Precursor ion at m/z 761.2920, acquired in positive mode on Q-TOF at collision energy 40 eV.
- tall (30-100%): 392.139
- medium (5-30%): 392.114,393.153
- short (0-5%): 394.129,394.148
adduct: [2M+Na]+
formula: C20H23N3O2S
